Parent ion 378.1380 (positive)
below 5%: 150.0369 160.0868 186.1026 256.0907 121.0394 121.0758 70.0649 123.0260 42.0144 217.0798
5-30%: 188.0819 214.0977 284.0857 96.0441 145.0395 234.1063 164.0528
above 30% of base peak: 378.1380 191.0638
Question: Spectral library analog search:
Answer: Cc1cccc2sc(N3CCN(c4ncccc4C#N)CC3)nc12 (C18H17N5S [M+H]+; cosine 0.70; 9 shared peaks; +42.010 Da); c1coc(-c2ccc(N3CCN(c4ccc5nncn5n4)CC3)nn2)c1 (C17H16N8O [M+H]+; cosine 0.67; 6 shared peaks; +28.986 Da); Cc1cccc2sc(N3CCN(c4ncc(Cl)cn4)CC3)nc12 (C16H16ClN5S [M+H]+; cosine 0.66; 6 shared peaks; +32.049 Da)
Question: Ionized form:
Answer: [M+H]+
Question: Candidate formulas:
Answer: C20H19N5OS (-0.8 ppm), C11H25ClFN5O4S (+2.0 ppm), C12H18ClF2N9O (+4.3 ppm); 49 CHNOPSFCl formulas within 5 ppm
Question: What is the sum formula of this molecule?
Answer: C20H19N5OS
Question: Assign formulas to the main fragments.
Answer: 214.0977 C12H12N3O+, 191.0638 C10H11N2S+, 188.0819 C10H10N3O+
Question: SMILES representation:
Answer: Cc1cccc2sc(N3CCN(c4cc(=O)n5ccccc5n4)CC3)nc12
Question: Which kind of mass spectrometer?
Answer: Orbitrap ID-X
Question: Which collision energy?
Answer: merged NCE 20/45/60
